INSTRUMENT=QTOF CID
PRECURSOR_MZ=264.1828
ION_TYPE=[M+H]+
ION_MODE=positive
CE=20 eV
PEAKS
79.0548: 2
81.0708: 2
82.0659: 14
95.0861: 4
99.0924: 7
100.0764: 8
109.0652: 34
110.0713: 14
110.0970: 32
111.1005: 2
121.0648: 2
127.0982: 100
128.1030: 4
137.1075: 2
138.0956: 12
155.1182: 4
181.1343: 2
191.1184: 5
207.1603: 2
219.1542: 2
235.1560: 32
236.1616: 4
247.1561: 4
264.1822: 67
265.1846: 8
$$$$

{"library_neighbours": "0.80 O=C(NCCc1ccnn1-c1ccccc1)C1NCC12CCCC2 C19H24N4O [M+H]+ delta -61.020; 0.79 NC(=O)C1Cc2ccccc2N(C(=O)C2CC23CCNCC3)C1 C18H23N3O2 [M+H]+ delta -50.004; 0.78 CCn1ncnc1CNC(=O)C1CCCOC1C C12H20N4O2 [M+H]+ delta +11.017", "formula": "C13H21N5O", "precursor_ion": "C13H22N5O+", "fragments": "235.1560 C12H19N4O+, 155.1182 C8H15N2O+, 127.0982 C5H11N4+, 110.0970 C7H12N+, 109.0652 C7H9O+, 99.0924 C5H11N2+, 95.0861 C7H11+, 82.0659 C5H8N+", "groups": "amide; secondary amine", "smiles": "C1(C(=O)NCc2cn(CC)nn2)NCC12CCCC2"}
